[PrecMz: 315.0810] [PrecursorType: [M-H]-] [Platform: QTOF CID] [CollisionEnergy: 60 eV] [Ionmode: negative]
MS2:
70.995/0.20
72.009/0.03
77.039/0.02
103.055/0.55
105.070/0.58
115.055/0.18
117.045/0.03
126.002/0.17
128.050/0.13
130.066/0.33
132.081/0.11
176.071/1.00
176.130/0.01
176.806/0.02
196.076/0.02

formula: C16H16N2O3S
smiles: Cc1nc(CC(=O)N2Cc3ccccc3CC2C(=O)O)cs1
